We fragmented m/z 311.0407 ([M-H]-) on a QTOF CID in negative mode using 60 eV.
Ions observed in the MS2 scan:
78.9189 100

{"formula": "C13H17BrN2O2", "fragments": "78.9189 Br-", "rdbe": "6", "smiles": "COC1(C(C)NC(=O)c2cncc(Br)c2)CCC1", "name": "5-bromo-N-[1-(1-methoxycyclobutyl)ethyl]pyridine-3-carboxamide"}
